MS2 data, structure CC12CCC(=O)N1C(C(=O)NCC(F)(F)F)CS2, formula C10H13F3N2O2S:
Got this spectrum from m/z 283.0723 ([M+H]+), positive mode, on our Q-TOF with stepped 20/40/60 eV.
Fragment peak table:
strong (>30%): 156.049
medium (5-30%): 94.066 98.061 [C5H8NO+] 128.054 184.043 [C8H10NO2S+] 283.073 [C10H14F3N2O2S+] 122.061
weak (<5%): 82.066 [C5H8N+] 110.061 111.027
CCS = 153.9
